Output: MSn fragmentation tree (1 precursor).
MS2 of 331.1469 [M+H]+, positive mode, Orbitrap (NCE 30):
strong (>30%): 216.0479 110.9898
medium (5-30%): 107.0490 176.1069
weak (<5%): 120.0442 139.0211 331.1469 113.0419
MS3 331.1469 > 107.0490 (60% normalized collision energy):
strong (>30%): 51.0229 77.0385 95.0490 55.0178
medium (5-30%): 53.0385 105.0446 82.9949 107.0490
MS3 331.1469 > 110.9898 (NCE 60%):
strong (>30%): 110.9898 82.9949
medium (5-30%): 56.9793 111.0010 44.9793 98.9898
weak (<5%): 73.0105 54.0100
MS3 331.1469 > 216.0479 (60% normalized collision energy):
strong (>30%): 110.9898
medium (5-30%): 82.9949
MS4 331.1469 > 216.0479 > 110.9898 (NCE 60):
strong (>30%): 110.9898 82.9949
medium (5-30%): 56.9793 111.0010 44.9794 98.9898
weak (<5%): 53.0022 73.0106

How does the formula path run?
C18H23N2O2S+ -(C13H20N2O)-> C5H3OS+
C18H23N2O2S+ -(C6H13NO)-> C12H10NOS+ -(C7H7N)-> C5H3OS+
Empirical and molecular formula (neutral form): C18H22N2O2S
Enter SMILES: CC1CN(Cc2ccc(NC(=O)c3cccs3)cc2)CC(C)O1
Title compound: N-{4-[(2,6-dimethylmorpholin-4-yl)methyl]phenyl}thiophene-2-carboxamide
